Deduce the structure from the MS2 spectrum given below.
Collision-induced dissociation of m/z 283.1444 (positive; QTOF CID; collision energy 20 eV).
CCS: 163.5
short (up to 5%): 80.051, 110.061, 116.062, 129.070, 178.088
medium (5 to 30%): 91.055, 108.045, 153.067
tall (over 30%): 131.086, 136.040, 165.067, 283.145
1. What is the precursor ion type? [M+H]+
2. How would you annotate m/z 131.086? C10H11+
3. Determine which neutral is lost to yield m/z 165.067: C9H10
4. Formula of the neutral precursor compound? C17H18N2O2
5. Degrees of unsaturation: 10
6. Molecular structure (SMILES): c1(C(=O)NCC2CC2c2ccccc2)ocnc1C1CC1
7. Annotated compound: 4-cyclopropyl-N-{[(1R,2R)-2-phenylcyclopropyl]methyl}-1,3-oxazole-5-carboxamide
